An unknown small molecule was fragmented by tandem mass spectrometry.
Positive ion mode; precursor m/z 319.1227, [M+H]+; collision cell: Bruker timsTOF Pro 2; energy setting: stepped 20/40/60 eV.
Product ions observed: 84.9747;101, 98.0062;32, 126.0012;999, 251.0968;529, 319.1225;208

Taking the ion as [M+H]+, the neutral mass is 319.1227 - 1.0073 = 318.1154 Da.
Accurate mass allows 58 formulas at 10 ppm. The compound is C15H18N4O2S (+1.2 ppm, 9 rings plus double bonds).
Diagnostic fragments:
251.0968 C11H15N4OS+, loss of C4H4O
126.0012 C5H4NOS+, loss of C10H15N3O
98.0062 C4H4NS+, loss of C11H15N3O2
Portions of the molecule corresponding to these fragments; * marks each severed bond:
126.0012 *C(=O)c1csnc1C
98.0062 *c1csnc1C
Best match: Cc1nscc1C(=O)N1CCCC(c2noc(C3CC3)n2)C1 [C15H18N4O2S]
